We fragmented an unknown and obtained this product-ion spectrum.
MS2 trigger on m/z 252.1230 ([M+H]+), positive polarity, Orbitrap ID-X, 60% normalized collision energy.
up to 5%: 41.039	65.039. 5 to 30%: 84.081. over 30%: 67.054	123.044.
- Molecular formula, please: C13H17NO4
- SMILES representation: o1c(C(=O)N(C2CC2)C(C)C(=O)O)cc(C)c1C
